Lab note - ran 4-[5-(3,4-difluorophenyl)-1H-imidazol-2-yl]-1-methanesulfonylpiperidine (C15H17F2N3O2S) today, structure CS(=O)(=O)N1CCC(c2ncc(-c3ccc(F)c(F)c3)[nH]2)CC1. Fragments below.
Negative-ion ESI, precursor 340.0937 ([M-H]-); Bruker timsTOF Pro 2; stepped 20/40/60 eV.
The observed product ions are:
strong (>30%): 262.1167 340.0945
medium (5-30%): 205.0585 218.0665
weak (<5%): 233.0901 260.1014
CCS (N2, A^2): 176.7
